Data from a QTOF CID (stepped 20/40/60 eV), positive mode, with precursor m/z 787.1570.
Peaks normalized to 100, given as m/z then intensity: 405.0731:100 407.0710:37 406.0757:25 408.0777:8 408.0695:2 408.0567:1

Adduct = [2M+Na]+
Formula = C19H15ClN4O3
Precursor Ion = C38H30Cl2N8NaO6+
